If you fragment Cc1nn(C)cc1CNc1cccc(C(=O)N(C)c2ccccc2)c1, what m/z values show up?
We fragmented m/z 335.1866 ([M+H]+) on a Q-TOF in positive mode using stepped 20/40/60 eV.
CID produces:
>30%: 228.1147 / 109.0766 | 5-30%: 239.1191 / 97.0767 / 335.1874 / 132.0452 | <5%: 134.0609 / 200.1190 / 104.0499 / 106.0657
CCS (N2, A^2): 178.0
